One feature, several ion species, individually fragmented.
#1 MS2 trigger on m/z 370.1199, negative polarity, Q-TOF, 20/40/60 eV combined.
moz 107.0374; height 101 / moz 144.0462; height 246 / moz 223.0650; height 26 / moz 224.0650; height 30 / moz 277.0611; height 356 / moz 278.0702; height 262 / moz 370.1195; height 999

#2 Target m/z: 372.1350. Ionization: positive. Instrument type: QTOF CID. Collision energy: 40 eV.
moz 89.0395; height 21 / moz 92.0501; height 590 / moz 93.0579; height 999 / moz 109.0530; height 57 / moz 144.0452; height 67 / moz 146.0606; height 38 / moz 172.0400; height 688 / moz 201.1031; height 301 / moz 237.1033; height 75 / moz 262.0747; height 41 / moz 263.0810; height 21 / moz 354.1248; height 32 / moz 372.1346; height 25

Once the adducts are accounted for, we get 371.1272 from 370.1199 as [M-H]-; 371.1277 from 372.1350 as [M+H]+.
Q: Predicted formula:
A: C22H17N3O3
Q: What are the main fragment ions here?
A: from the [M-H]- precursor, 277.0611 C16H9N2O3-; 144.0462 C9H6NO-; 107.0374 C6H5NO-
Q: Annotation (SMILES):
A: O=C(Nc1cccc(OCc2cccnc2)c1)c1c[nH]c(=O)c2ccccc12
